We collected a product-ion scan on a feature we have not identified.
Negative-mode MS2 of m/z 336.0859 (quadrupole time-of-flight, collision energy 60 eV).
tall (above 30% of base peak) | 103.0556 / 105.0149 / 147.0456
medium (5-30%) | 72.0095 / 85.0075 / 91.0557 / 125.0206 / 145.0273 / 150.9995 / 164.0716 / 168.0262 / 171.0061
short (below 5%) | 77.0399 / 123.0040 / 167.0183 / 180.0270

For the [M-H]- case the neutral comes to 336.0859 + 1.0073 = 337.0932 Da.
The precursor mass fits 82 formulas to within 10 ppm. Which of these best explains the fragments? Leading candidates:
C10H14F3N7OS -0.3 ppm, 100%
C14H15F4NO4 -1.6 ppm, 100%
C17H14F3NO3 +1.8 ppm, 100%
C11H16FN3O8 +3.1 ppm, 98%
C12H15ClF3N5O +4.3 ppm, 100%
C17H14F3NO3 and C14H15F4NO4 explain the fragments about equally well. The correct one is C17H14F3NO3 (+1.8 ppm, RDBE 10).
Annotated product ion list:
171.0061 C8H2F3O-, loss of C9H11NO2
164.0716 C9H10NO2-, loss of C8H3F3O
150.9995 C8HF2O-, loss of C9H12FNO2
147.0456 C9H7O2-, loss of C8H6F3NO
145.0273 C7H4F3-, loss of C10H9NO3
125.0206 C7H3F2-, loss of C10H10FNO3
105.0149 C7H2F-, loss of C10H11F2NO3
103.0556 C8H7-, loss of C9H6F3NO3
72.0095 C2H2NO2-, loss of C15H11F3O
Putative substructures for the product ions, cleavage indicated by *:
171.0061 *C(=O)Cc1cc(F)c(F)cc1F
164.0716 *NC(Cc1ccccc1)C(=O)O
147.0456 *C(Cc1ccccc1)C(=O)O
145.0273 *Cc1cc(F)c(F)cc1F
All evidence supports C17H14F3NO3 with the connectivity O=C(Cc1cc(F)c(F)cc1F)NC(Cc1ccccc1)C(=O)O.
